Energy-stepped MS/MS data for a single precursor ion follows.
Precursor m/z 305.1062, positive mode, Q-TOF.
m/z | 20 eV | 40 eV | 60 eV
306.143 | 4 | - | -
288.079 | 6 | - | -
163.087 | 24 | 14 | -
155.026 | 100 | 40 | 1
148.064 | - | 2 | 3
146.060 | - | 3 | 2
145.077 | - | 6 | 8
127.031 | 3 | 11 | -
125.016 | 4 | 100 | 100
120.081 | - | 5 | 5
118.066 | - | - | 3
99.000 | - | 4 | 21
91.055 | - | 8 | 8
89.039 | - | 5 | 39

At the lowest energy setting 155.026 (C8H8ClO+) is the base peak; at the highest, 125.016 (C7H6Cl+) is.
The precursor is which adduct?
[M+H]+
Give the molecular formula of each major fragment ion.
163.087 C9H11N2O+, 155.026 C8H8ClO+, 127.031 C7H8Cl+, 125.016 C7H6Cl+, 99.000 C5H4Cl+, 89.039 C7H5+
Which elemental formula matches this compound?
C16H17ClN2O2
Best-matching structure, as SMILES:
COc1ccc(Cl)cc1CNc1cc(C)cc(C(N)=O)c1
